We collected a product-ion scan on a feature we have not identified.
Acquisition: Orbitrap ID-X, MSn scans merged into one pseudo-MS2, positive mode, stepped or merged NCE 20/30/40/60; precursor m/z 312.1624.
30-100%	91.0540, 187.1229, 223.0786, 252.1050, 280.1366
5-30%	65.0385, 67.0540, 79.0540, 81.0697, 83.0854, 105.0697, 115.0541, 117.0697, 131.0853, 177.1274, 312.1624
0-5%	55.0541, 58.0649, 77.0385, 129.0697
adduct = [M+H]+
neutral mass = 311.1555
fragments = 280.1366 C15H22NO2S+, 252.1050 C13H18NO2S+, 223.0786 C12H15O2S+, 117.0697 C9H9+, 91.0540 C7H7+
neutral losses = CH4O (methanol) to 280.1366
diagnostic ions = 91.0540 = benzyl/tropylium
formula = C16H25NO3S
groups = methoxy, sulfonamide, benzene ring
smiles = C1CCCCC1c1ccc(S(=O)(=O)NCCCOC)cc1
